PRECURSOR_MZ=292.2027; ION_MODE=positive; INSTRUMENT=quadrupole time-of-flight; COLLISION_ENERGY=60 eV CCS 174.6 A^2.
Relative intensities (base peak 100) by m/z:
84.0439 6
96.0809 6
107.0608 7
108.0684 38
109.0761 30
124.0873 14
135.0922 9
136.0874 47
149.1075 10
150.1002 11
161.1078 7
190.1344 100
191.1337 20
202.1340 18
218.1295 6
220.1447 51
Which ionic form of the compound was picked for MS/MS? [M+H]+
Which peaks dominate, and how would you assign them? 220.1447 C12H18N3O+; 190.1344 C11H16N3+; 136.0874 C7H10N3+
For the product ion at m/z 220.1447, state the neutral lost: C4H8O
From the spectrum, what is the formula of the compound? C16H25N3O2
Compound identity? 7-(2,6-dimethylpyrimidin-4-yl)-3-ethoxy-7-azaspiro[3.5]nonan-1-ol
Which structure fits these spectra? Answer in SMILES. CCOC1CC(O)C12CCN(c1cc(C)nc(C)n1)CC2
